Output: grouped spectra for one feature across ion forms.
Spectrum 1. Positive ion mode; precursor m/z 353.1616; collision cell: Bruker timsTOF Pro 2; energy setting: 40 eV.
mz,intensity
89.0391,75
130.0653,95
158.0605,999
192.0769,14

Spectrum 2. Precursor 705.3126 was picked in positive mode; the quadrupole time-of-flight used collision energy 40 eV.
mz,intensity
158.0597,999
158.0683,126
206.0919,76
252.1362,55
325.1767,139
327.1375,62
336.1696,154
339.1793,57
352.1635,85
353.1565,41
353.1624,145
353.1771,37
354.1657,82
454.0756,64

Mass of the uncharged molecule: 352.1543 from 353.1616 as [M+H]+, 352.1527 from 705.3126 as [2M+H]+.
Formula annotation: C19H20N4O3. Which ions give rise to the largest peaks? from the [M+H]+ precursor, 158.0605 C10H8NO+, 130.0653 C9H8N+. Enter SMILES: c1c(C(=O)N2CC3COCC3(c3nnc(C)o3)C2)n(C)c2ccccc12.
